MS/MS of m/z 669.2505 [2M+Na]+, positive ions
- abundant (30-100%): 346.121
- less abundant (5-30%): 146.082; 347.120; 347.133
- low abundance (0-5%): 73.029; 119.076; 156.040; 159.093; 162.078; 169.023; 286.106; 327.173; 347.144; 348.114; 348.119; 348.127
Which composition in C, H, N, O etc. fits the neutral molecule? C15H21N3O3S. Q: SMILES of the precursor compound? CCC(C)n1cnc(S(=O)(=O)Nc2cc(CO)ccc2C)c1. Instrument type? Bruker timsTOF Pro 2. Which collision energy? 60 eV. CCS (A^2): 245.3.
